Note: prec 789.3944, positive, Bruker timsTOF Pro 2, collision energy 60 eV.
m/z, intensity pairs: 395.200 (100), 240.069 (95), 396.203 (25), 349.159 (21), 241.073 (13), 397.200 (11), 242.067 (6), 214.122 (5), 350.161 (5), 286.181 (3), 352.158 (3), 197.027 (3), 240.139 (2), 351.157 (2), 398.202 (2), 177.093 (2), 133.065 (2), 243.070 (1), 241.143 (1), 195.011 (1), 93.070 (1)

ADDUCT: [2M+H]+
FORMULA: C20H30N2O4S
SMILES: CCOC1CC2(CCN(C(=O)c3cc(C)c(C)c(S(=O)(=O)N(C)C)c3)C2)C1
NAME: 5-{2-ethoxy-6-azaspiro[3.4]octane-6-carbonyl}-N,N,2,3-tetramethylbenzene-1-sulfonamide
